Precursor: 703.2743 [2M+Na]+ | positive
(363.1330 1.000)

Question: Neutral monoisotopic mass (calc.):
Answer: 340.1423
Question: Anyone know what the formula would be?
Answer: C19H20N2O4
Question: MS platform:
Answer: Bruker timsTOF Pro 2
Question: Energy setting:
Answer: stepped 20/40/60 eV
Question: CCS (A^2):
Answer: 249.7
